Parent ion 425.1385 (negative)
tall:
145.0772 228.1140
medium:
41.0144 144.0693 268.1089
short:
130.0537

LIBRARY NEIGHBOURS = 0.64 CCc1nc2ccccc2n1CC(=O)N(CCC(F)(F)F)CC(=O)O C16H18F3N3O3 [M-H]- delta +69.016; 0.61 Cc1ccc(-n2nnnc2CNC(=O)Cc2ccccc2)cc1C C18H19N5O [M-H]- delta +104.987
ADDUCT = [M-H]-
NEUTRAL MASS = 426.1459
CANDIDATE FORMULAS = C22H23ClN4O3 (-0.2 ppm), C18H32FO4PS2 (-1.4 ppm), C14H29F3N2O5S2 (-2.9 ppm), C12H23FN8O6S (+2.9 ppm); 112 CHNOPSFCl formulas within 5 ppm
FORMULA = C22H23ClN4O3
PRECURSOR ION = C22H22ClN4O3-
SMILES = COc1ccc(NC(=O)Cn2c(Nc3cc(C)cc(C)c3)nc(C)cc2=O)cc1Cl
INSTRUMENT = Orbitrap ID-X, MSn scans merged into one pseudo-MS2
COLLISION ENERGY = NCE 20/30/40/60 merged
